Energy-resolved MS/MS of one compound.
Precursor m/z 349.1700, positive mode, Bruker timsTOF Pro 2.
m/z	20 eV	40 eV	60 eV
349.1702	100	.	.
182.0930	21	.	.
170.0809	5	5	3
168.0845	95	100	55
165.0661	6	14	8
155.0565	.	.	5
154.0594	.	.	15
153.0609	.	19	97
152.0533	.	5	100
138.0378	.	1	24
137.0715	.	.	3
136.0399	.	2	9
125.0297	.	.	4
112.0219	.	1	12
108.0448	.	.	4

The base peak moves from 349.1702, C17H25N4O2S+, at the lowest energy to 152.0533, C8H10NS+, at the highest.
ADDUCT	[M+H]+
FRAGMENTS	182.0930 C8H12N3O2+, 168.0845 C9H14NS+, 165.0661 C8H9N2O2+, 153.0609 C8H11NS+, 152.0533 C8H10NS+, 138.0378 C7H8NS+, 112.0219 C5H6NS+
FORMULA	C17H24N4O2S
SMILES	n1(C)nc(C)c(C)c(C(=O)NC(C)c2nc(C(C)(C)C)cs2)c1=O
